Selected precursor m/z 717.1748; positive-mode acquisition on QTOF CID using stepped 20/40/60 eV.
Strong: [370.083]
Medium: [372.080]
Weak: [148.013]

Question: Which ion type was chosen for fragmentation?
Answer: [2M+Na]+
Question: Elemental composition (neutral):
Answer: C18H18ClNO4
Question: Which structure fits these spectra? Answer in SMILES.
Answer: Cc1occc(=O)c1OCC(=O)N1CC(C)(C)c2ccc(Cl)cc21
